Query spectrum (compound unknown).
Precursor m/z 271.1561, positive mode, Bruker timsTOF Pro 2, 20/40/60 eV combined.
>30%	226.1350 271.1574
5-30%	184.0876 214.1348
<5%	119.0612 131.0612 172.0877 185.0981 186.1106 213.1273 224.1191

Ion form [M+H]+; neutral M computed as 271.1561 - 1.0073 = 270.1488.
How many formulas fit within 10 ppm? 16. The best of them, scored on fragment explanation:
C15H18N4O +2.8 ppm, 93%
C7H22N6O3S +5.2 ppm, 87%
C10H18F4N4 +7.6 ppm, 31%
C8H15FN10 +8.5 ppm, 42%
C15H18N4O accounts for m/z 131.0612 as C8H7N2+, something the runner-up C7H22N6O3S cannot do.
Taking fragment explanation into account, C15H18N4O ranks highest (+2.8 ppm; RDBE 9).
Breaking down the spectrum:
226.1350 C14H16N3+, loss of formamide (or NH3 + CO) (CH3NO)
214.1348 C13H16N3+, loss of C2H3NO
184.0876 C11H10N3+, loss of C4H9NO
172.0877 C10H10N3+, loss of C5H9NO
131.0612 C8H7N2+, loss of C7H12N2O
Bond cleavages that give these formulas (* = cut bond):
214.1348 *Nc1ccc(-c2ncc3n2CCCC3)cc1
Final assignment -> 2-amino-N-(4-{5H,6H,7H,8H-imidazo[1,5-a]pyridin-3-yl}phenyl)acetamide, C15H18N4O, NCC(=O)Nc1ccc(-c2ncc3n2CCCC3)cc1
